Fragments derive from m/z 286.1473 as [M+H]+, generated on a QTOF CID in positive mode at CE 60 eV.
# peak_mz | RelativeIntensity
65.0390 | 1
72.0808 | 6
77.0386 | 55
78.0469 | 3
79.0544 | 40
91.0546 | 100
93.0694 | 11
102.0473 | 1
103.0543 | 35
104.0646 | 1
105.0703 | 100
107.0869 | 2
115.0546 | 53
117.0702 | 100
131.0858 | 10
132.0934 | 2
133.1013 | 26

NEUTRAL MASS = 285.1399
PRECURSOR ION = C14H24NO3S+
FRAGMENTS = 117.0702 C9H9+; 115.0546 C9H7+; 77.0386 C6H5+
DIAGNOSTIC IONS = 77.0386 = phenyl
FORMULA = C14H23NO3S
RDBE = 4
GROUPS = alcohol; sulfonamide; benzene ring
SMILES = CCC(CO)NS(=O)(=O)c1c(C)c(C)cc(C)c1C
NAME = N-(1-hydroxybutan-2-yl)-2,3,5,6-tetramethylbenzene-1-sulfonamide
